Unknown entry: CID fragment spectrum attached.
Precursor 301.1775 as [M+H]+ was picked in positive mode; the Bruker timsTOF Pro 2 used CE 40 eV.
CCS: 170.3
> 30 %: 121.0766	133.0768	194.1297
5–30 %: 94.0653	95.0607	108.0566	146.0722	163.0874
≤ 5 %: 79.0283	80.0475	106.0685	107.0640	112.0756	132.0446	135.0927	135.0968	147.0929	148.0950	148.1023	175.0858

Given [M+H]+, one obtains M = 301.1775 - 1.0073 = 300.1702 Da.
For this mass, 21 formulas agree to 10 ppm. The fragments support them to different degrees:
C15H20N6O +1.2 ppm, 97%
C12H21FN6O2 -2.6 ppm, 95%
C13H25N4O2P -4.3 ppm, 95%
Most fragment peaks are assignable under C15H20N6O, so it is kept (+1.2 ppm, RDBE 9).
Peak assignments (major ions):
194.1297 C10H16N3O+, loss of C5H5N3
163.0874 C9H11N2O+, loss of C6H10N4
146.0722 C8H8N3+, loss of C7H13N3O
133.0768 C8H9N2+, loss of C7H12N4O
121.0766 C7H9N2+, loss of C8H12N4O
108.0566 C5H6N3+, loss of C10H15N3O
95.0607 C5H7N2+, loss of C10H14N4O
Candidate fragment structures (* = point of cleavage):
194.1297 *C1CCC(=O)N(C)C1c1cnn(C)c1
146.0722 *CCC(*)CNc1cnccn1
108.0566 *CNc1cnccn1
95.0607 *C(*)c1cnn(C)c1
We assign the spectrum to (5R,6S)-1-methyl-6-(1-methyl-1H-pyrazol-4-yl)-5-{[(pyrazin-2-yl)amino]methyl}piperidin-2-one, formula C15H20N6O, SMILES CN1C(=O)CCC(CNc2cnccn2)C1c1cnn(C)c1.
